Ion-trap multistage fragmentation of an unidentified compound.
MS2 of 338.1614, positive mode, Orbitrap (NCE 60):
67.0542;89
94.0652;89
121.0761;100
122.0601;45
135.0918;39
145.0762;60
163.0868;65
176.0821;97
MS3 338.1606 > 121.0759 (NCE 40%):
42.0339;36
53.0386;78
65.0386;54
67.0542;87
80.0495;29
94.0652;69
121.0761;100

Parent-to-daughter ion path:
C18H20N5O2+ -(C11H11N3O2)-> C7H9N2+
{"adduct": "[M+H]+", "formula": "C18H19N5O2", "smiles": "Cc1ncc(C(=O)Oc2ccc(-c3ncn(C)n3)cc2)c(C(C)C)n1"}
